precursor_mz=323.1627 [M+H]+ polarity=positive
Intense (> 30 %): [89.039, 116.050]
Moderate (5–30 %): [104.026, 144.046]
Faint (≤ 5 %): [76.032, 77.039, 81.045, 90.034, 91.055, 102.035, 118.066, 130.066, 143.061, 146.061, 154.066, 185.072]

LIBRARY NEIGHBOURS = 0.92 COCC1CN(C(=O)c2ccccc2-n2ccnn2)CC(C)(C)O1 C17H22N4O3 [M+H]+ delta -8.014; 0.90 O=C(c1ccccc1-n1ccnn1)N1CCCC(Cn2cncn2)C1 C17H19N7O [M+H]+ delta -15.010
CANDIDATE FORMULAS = C13H26N2O5S (-2.5 ppm), C19H21F3O (+3.0 ppm), C17H18N6O (+3.8 ppm), C19H24F2S (-3.9 ppm), C22H20F2 (+6.6 ppm); 36 CHNOPSFCl formulas within 10 ppm
FORMULA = C17H18N6O
PRECURSOR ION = C17H19N6O+
FRAGMENTS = 144.046 C9H6NO+, 116.050 C8H6N+, 89.039 C7H5+
SMILES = O=C(c1ccccc1-n1ccnn1)N1CCCC(n2cccn2)C1
INSTRUMENT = Bruker timsTOF Pro 2
COLLISION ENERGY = 60 eV
